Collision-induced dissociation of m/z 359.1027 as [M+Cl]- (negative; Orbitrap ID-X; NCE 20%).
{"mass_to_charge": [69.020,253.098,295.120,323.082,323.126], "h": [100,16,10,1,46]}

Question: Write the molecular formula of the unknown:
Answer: C16H16N6O2
Question: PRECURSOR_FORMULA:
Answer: C16H16ClN6O2-
Question: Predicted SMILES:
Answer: COc1ncccc1NC(=O)C(Cc1ccccc1)n1cnnn1
